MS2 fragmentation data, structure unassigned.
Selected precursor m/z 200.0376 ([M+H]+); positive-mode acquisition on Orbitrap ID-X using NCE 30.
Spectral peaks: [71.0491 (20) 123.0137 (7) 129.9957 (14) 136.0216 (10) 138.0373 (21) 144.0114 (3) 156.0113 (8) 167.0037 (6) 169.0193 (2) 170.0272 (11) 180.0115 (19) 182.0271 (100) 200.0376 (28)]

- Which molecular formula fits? C8H9NO3S
- Annotation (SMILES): O=C(O)c1cnc(C2CCCO2)s1
- Name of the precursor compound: 2-(oxolan-2-yl)-1,3-thiazole-5-carboxylic acid
